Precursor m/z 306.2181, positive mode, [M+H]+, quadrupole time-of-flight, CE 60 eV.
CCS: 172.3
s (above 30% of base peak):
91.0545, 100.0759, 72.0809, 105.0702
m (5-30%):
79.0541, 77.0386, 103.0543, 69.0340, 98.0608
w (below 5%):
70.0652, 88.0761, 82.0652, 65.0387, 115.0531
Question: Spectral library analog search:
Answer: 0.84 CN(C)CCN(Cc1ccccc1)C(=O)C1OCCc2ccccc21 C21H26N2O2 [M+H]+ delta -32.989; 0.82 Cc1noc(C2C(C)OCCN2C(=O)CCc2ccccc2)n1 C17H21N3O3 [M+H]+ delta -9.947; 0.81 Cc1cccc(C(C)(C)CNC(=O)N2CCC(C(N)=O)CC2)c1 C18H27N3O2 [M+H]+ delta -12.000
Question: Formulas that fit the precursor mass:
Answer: C17H27N3O2 (+1.6 ppm), C15H32NO3P (-3.8 ppm), C16H32ClNO2 (-4.4 ppm), C14H31N3O2S (-9.4 ppm); 9 CHNOPSFCl formulas within 10 ppm
Question: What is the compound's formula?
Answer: C17H27N3O2
Question: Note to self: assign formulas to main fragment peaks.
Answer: 105.0702 C8H9+, 100.0759 C5H10NO+, 79.0541 C6H7+, 77.0386 C6H5+, 72.0809 C4H10N+
Question: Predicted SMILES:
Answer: CC(NC(=O)NCC(C)(C)C(N)=O)C(C)(C)c1ccccc1
Question: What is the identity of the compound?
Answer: 2,2-dimethyl-3-{[(3-methyl-3-phenylbutan-2-yl)carbamoyl]amino}propanamide
